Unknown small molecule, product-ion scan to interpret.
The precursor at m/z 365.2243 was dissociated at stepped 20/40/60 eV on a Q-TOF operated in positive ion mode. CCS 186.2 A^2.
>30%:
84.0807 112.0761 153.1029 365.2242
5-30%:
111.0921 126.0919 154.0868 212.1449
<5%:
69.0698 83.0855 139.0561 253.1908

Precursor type [M+H]+; M(neutral) = 365.2243 - 1.0073 = 364.2170 Da.
35 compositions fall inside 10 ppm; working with C20H29FN2O3 (+2.2 ppm; RDBE 7).
Top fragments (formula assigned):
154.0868 C8H12NO2+, loss of C12H18FNO
126.0919 C7H12NO+, loss of C13H18FNO2
112.0761 C6H10NO+, loss of C14H20FNO2
111.0921 C6H11N2+, loss of C14H19FO3
84.0807 C5H10N+, loss of C15H20FNO3; tetrahydropyridinium (piperidine type)
Correct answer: CC(=O)N1CCCC(C(=O)NC(COc2ccccc2F)C(C)(C)C)C1 with formula C20H29FN2O3
